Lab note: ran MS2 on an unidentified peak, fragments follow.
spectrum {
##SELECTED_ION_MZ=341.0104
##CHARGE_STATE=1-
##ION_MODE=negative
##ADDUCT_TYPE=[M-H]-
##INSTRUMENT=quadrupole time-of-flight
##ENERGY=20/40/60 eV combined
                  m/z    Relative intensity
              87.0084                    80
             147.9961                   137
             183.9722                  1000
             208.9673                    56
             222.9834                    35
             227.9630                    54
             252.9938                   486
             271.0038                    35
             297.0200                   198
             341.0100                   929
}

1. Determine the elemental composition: C14H12Cl2N2O4
2. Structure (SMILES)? O=C(O)C1CN(C(=O)c2[nH]c3ccc(Cl)cc3c2Cl)CCO1
